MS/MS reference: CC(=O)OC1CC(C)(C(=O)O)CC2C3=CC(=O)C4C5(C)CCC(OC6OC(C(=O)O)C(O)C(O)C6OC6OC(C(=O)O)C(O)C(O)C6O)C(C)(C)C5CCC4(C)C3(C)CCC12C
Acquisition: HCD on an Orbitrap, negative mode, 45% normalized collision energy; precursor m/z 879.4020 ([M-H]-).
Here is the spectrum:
59.0135 | 226; 71.0135 | 452; 72.9927 | 327; 75.0084 | 279; 85.0292 | 463; 87.0085 | 111; 89.0241 | 111; 95.0136 | 132; 99.0085 | 231; 101.0241 | 97;
103.0033 | 140; 113.0242 | 1000; 131.0347 | 95; 175.0246 | 186; 193.0349 | 434; 351.0553 | 210
